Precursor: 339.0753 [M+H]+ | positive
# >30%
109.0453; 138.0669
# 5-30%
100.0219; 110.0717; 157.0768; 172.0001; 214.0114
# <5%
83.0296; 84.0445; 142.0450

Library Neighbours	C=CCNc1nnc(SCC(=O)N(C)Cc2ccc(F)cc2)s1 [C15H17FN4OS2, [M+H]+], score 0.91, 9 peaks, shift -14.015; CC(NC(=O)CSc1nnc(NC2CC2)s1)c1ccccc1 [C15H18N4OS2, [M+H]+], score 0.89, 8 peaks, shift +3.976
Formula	C14H15FN4OS2
Precursor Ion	C14H16FN4OS2+
Fragments	172.0001 C5H6N3S2+, 109.0453 C7H6F+
Diagnostic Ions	109.0453 = fluorobenzyl
Smiles	c1cc(CNC(=O)CSc2nnc(NC3CC3)s2)ccc1F
Name	2-{[5-(cyclopropylamino)-1,3,4-thiadiazol-2-yl]sulfanyl}-N-[(4-fluorophenyl)methyl]acetamide
Instrument	Bruker timsTOF Pro 2
Collision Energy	40 eV
Ccs	181.2
